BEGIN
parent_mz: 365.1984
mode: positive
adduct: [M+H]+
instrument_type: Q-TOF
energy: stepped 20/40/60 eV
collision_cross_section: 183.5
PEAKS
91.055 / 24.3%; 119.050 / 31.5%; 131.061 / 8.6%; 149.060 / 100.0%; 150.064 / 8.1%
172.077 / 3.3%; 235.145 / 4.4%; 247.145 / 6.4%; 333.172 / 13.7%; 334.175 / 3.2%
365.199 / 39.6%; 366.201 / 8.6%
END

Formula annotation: C21H24N4O2
Give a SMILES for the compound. COCc1ccccc1C(=O)N1CCN(Cc2nc3ccccc3[nH]2)CC1
